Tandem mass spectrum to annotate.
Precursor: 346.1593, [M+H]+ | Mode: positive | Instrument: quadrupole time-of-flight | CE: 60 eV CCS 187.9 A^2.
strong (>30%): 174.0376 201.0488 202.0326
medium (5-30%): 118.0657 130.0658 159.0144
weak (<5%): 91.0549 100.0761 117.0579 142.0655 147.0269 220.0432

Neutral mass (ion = [M+H]+): 346.1593 - 1.0073 = 345.1520 Da.
formula_candidates=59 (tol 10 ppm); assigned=C18H23N3O2S; error=+2.7 ppm; rdbe=9
Fragment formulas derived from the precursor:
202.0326 C11H8NOS+, loss of C7H16N2O
201.0488 C11H9N2S+, loss of C7H15NO2
174.0376 C10H8NS+, loss of C8H16N2O2
159.0144 C9H5NS+, loss of C9H19N2O2
91.0549 C7H7+, loss of C11H17N3O2S
Fragment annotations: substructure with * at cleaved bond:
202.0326 *C(=O)c1csc(-c2ccc(C)cc2)n1
174.0376 *c1csc(-c2ccc(C)cc2)n1
159.0144 *c1ccc(-c2nc(*)cs2)cc1
91.0549 *c1ccc(C)cc1
Here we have 2-(4-methylphenyl)-N-[3-(morpholin-4-yl)propyl]-1,3-thiazole-4-carboxamide, C18H23N3O2S, whose SMILES is Cc1ccc(-c2nc(C(=O)NCCCN3CCOCC3)cs2)cc1.
